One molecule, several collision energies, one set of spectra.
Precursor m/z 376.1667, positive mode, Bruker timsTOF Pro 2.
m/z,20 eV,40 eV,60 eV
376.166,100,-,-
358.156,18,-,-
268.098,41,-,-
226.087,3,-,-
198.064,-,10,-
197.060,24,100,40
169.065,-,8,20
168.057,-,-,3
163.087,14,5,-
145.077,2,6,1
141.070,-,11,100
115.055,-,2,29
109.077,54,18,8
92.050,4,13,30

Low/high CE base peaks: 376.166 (C22H22N3O3+) / 141.070 (C11H9+).
1. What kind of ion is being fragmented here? [M+H]+
2. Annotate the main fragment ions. 358.156 C22H20N3O2+; 268.098 C16H14NO3+; 197.060 C13H9O2+; 169.065 C12H9O+; 163.087 C9H11N2O+; 141.070 C11H9+; 109.077 C6H9N2+; 92.050 C6H6N+
3. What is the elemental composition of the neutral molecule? C22H21N3O3
4. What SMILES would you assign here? O=C(CCNC(=O)c1cccc(Oc2ccccc2)c1)NCc1ccccn1
